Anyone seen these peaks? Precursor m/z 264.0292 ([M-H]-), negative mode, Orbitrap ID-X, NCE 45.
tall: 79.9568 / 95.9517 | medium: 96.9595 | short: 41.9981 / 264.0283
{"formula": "C7H11N3O6S", "smiles": "NC(=O)C1CCC2CN1C(=O)N2OS(=O)(=O)O", "name": "Avibactam"}
